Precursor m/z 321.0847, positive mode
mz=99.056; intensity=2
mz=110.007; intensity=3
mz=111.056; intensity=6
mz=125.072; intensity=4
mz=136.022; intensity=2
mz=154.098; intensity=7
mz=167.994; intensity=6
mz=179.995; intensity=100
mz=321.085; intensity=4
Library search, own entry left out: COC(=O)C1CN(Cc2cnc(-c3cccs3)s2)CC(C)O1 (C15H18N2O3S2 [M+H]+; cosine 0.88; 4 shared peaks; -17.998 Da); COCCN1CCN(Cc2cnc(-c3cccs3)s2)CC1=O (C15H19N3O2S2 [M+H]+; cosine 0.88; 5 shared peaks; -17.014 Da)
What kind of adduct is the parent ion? [M+H]+
Candidate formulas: C14H16N4OS2 (+2.7 ppm), C11H14F2N4O3S (+6.1 ppm), C10H14ClFN6O3 (-8.0 ppm), C15H17N2O2PS (+8.1 ppm); 81 CHNOPSFCl formulas within 10 ppm
Q: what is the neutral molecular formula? C14H16N4OS2
Annotated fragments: 179.995 C8H6NS2+; 167.994 C7H6NS2+; 154.098 C7H12N3O+
Predicted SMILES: O=C1NCC2CN(Cc3cnc(-c4cccs4)s3)CCN12
MS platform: Bruker timsTOF Pro 2
Which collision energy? stepped 20/40/60 eV
CCS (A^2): 240.6
